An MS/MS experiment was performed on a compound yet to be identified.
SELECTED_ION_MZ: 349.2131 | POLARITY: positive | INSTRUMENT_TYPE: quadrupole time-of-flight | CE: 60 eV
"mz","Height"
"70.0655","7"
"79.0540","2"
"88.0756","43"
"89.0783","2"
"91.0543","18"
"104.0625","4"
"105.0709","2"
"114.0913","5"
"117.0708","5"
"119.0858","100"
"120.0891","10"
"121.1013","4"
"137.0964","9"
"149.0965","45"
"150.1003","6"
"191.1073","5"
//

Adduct [M+H]+ -> M = 349.2131 - 1.0073 = 348.2058 Da
Candidate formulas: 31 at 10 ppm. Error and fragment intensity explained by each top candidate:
C19H28N2O4 +2.6 ppm, 99%
C17H25FN6O -4.5 ppm, 95%
C13H29N6O3P +5.6 ppm, 95%
C12H25FN8O3 +7.1 ppm, 95%
C19H28N2O4 explains the most fragment signal, so it is taken as the formula (+2.6 ppm, 7 rings plus double bonds).
Explaining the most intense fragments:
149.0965 C10H13O+, loss of C9H16N2O3
137.0964 C9H13O+, loss of C10H16N2O3
119.0858 C9H11+, loss of C10H18N2O4
91.0543 C7H7+, loss of C12H22N2O4
88.0756 C4H10NO+, loss of C15H19NO3
Bond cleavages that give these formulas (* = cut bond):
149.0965 *COc1cc(C)cc(C)c1C
137.0964 *Oc1cc(C)cc(C)c1C
119.0858 *c1cc(C)cc(C)c1C
88.0756 *N1CCOCC1
Best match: Cc1cc(C)c(C)c(OCCC(=O)NC(C)C(=O)N2CCOCC2)c1 [C19H28N2O4]
